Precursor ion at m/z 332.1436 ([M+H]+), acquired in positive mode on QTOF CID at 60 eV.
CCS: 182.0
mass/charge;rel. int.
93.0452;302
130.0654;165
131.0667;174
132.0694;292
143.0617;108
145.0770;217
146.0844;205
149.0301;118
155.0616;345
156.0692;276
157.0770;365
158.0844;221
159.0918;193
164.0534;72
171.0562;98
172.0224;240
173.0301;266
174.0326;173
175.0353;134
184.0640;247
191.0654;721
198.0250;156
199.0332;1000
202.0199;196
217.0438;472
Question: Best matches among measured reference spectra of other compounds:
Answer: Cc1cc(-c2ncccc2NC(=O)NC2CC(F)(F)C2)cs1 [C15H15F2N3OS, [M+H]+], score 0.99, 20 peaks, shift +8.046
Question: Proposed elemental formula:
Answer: C17H21N3O2S
Question: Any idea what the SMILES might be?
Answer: Cc1ccc(-c2ncccc2NC(=O)NC2CCCOCC2)s1
